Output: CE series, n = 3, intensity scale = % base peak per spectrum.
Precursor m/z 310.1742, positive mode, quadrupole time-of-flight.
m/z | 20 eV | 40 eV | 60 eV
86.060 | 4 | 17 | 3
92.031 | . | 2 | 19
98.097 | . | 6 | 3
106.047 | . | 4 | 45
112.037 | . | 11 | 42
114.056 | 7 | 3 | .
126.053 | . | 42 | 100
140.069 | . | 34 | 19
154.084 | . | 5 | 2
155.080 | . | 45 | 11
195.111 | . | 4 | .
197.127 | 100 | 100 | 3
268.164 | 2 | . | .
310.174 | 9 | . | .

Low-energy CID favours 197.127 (C8H16F3N2+), whereas high-energy CID favours 126.053 (C4H7F3N+).
adduct	[M+H]+
formula	C13H22F3N3O2
smiles	CC(=O)NC(C)C(=O)N1CCN(CC(F)(F)F)CC(C)C1
